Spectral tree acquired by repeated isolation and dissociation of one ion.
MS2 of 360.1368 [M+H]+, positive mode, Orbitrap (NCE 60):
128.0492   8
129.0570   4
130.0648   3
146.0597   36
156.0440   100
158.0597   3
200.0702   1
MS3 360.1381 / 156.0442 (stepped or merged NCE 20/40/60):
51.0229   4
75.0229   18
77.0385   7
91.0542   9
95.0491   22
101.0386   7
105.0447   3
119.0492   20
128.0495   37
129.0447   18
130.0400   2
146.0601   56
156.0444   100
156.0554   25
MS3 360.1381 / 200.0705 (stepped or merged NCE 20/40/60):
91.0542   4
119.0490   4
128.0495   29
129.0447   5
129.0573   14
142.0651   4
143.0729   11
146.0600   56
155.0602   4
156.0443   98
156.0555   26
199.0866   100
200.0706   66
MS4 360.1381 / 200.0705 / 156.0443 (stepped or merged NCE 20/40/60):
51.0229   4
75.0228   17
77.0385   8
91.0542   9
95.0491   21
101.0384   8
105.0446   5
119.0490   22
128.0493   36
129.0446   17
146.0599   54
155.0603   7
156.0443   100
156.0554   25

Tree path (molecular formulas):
C18H22N3O3S+, minus C8H16N2O2S gives C10H6NO+
C18H22N3O3S+, minus C6H12N2OS gives C12H10NO2+, minus C2H4O gives C10H6NO+
formula	C18H21N3O3S
smiles	N=S1(=O)CCC2(CC1)CN(C(=O)c1ccc3ccncc3c1)CCO2
